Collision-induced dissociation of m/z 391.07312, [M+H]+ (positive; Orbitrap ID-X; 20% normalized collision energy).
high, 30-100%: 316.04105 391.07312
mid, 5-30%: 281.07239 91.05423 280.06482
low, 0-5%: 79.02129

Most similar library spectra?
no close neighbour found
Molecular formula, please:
C18H16Cl2N4O2
State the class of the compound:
Indoles
Report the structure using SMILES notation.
Nc1ccc(-c2cc(Cl)c(Cl)c3[nH]c4c(c23)CN(C(=O)CO)CC4)cn1
